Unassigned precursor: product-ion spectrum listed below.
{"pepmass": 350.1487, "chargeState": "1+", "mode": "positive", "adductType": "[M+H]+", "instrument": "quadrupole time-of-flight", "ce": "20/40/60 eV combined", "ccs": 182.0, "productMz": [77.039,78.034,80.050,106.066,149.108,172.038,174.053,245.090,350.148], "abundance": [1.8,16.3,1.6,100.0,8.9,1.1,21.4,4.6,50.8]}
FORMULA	C18H18F3N3O
SMILES	CC(NC1CCN(c2ccc(C(F)(F)F)cc2)C1=O)c1ccccn1
